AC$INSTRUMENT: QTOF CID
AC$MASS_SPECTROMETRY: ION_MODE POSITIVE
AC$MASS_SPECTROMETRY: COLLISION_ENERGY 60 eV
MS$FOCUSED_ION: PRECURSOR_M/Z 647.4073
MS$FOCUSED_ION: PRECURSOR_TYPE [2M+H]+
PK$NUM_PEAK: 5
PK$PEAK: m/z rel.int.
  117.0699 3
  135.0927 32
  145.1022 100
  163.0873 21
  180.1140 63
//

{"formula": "C20H25N3O", "groups": "amide, benzene ring, pyrazole", "smiles": "CC1(C)CC(NC(=O)Cc2n[nH]c3c2CCCC3)c2ccccc21"}
